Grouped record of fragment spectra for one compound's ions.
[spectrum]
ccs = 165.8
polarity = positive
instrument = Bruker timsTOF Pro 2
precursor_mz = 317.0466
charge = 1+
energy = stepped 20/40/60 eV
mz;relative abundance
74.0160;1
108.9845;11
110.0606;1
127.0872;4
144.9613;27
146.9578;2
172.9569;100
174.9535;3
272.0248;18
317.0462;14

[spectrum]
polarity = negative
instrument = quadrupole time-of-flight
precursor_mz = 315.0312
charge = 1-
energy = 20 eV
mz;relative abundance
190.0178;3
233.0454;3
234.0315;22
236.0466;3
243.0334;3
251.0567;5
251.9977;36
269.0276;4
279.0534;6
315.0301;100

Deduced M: 316.0393 from 317.0466 as [M+H]+, 316.0385 from 315.0312 as [M-H]-.
{"formula": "C13H14Cl2N2O3", "fragments": "from the [M+H]+ precursor, 272.0248 C12H12Cl2NO2+, 172.9569 C7H3Cl2O+, 144.9613 C6H3Cl2+, 127.0872 C6H11N2O+, 108.9845 C6H2Cl+", "smiles": "C(=O)(c1ccc(Cl)cc1Cl)N1CCCC(O)(C(N)=O)C1"}
